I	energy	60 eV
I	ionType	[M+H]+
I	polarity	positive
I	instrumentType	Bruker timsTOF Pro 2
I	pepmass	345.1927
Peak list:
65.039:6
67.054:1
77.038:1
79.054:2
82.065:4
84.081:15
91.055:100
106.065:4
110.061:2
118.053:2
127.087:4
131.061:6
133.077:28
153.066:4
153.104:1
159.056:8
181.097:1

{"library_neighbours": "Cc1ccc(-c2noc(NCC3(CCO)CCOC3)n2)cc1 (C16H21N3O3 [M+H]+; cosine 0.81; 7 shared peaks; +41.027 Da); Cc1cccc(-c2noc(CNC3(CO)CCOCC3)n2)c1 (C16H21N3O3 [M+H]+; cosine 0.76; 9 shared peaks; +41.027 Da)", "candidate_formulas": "C9H26FN8O3P (+1.4 ppm), C18H24N4O3 (+1.7 ppm), C14H28F3N2O2P (+4.0 ppm); 43 CHNOPSFCl formulas within 10 ppm", "formula": "C18H24N4O3", "fragments": "159.056 C9H7N2O+, 133.077 C8H9N2+, 131.061 C8H7N2+, 127.087 C6H11N2O+, 106.065 C7H8N+, 91.055 C7H7+, 84.081 C5H10N+, 65.039 C5H5+", "diagnostic_ions": "84.081 = tetrahydropyridinium (piperidine type)", "smiles": "COCCC(=O)N1CCC(Nc2nc(-c3ccc(C)cc3)no2)CC1", "name": "3-methoxy-1-(4-{[3-(4-methylphenyl)-1,2,4-oxadiazol-5-yl]amino}piperidin-1-yl)propan-1-one"}
